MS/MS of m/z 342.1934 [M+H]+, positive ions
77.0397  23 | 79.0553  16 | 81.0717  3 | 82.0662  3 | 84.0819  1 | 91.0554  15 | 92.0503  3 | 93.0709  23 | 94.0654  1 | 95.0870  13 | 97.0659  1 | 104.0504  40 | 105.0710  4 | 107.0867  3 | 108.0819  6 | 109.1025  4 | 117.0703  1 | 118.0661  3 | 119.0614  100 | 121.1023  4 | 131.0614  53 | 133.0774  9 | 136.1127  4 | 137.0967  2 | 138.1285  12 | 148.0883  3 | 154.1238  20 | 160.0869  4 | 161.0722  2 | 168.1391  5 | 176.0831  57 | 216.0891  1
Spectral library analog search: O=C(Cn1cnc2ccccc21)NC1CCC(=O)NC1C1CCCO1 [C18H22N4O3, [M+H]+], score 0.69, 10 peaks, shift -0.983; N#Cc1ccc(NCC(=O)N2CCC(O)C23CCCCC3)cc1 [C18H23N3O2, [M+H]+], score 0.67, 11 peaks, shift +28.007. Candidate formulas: C18H23N5O2 (+2.8 ppm), C14H28FNO7 (+3.4 ppm), C12H28ClN5O4 (+9.2 ppm); 32 CHNOPSFCl formulas within 10 ppm. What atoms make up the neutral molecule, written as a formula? C18H23N5O2. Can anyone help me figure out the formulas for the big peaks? 154.1238 C9H16NO+; 93.0709 C7H9+; 77.0397 C6H5+. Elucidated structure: O=C(Cn1nnnc1-c1ccccc1)NCC1CCOC2(CCC2)C1. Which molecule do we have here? N-({5-oxaspiro[3.5]nonan-8-yl}methyl)-2-(5-phenyl-1H-1,2,3,4-tetrazol-1-yl)acetamide. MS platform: Bruker timsTOF Pro 2. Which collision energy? 40 eV. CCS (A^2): 187.6.
